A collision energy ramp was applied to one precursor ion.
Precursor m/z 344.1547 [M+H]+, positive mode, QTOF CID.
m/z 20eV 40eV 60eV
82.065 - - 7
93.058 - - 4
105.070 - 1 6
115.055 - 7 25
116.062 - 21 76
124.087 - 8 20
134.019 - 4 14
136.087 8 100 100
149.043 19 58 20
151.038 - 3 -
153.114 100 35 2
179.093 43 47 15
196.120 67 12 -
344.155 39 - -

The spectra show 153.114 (C7H13N4+) as the strongest signal at low energy, with 136.087 (C7H10N3+) taking its place at high energy.
Assigned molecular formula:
C17H21N5OS
Give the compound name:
1-(3,4-dihydro-2H-1-benzothiopyran-4-yl)-3-({5H,6H,7H,8H-[1,2,4]triazolo[4,3-a]pyridin-3-yl}methyl)urea
Elucidated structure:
O=C(NCc1nnc2n1CCCC2)NC1CCSc2ccccc21
